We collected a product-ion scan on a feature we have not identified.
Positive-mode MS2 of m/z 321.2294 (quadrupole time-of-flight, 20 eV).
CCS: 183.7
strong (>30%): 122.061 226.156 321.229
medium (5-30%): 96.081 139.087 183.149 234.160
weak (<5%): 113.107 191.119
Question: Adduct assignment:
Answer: [M+H]+
Question: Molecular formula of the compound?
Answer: C17H28N4O2
Question: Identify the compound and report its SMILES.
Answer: CCCNC(=O)CN1CCC(NC(=O)c2c(C)ccn2C)CC1
